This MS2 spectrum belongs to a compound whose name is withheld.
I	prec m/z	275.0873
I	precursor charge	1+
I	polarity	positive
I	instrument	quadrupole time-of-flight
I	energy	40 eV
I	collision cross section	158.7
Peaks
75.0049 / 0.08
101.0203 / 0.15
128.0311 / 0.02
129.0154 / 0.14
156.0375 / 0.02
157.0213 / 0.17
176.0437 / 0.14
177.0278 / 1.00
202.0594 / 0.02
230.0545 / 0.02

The [M+H]+ assignment implies a neutral mass of 275.0873 - 1.0073 = 274.0800 Da.
Elemental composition C9H9F3N6O (+3.8 ppm, RDBE 7), picked from 41 formulas within 10 ppm.
So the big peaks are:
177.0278 C6H4F3N2O+, loss of C3H6N4
176.0437 C6H5F3N3+, loss of C3H5N3O
157.0213 C6H3F2N2O+, loss of C3H7FN4
Substructure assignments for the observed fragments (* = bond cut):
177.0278 *C(=O)c1[nH]nc(C(F)(F)F)c1C
Compound: Cc1c(C(F)(F)F)n[nH]c1C(=O)NCc1c[nH]nn1; Formula: C9H9F3N6O
